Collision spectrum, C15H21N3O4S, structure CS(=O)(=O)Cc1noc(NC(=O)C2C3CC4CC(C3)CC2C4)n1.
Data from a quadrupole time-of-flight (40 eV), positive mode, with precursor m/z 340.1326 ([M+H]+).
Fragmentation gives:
above 30% of base peak: 135.117
5-30%: 99.043; 178.029
below 5%: 93.070; 107.086
Collision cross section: 182.8
